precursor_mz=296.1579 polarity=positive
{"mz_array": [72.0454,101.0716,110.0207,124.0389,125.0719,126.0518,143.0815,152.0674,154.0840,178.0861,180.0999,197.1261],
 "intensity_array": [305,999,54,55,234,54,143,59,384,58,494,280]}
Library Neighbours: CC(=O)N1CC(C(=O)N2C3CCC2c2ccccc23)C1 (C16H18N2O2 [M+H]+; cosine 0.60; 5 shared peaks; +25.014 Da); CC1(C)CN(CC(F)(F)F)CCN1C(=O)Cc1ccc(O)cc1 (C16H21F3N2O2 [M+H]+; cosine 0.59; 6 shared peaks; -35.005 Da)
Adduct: [M+H]+
Candidate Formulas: C12H20F3N3O2 (-0.5 ppm), C10H25N5OS2 (+1.9 ppm), C15H19F2N3O (+3.4 ppm), C12H23F2N3OS (-8.0 ppm); 19 CHNOPSFCl formulas within 10 ppm
Formula: C12H20F3N3O2
Precursor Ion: C12H21F3N3O2+
Fragments: 180.0999 C8H13F3N+; 154.0840 C6H11F3N+; 101.0716 C4H9N2O+
Smiles: CC(=O)NCC(=O)N1CCN(CC(F)(F)F)CC1(C)C
Name: N-{2-[2,2-dimethyl-4-(2,2,2-trifluoroethyl)piperazin-1-yl]-2-oxoethyl}acetamide
Instrument: Bruker timsTOF Pro 2
Collision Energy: 40 eV
Ccs: 160.4
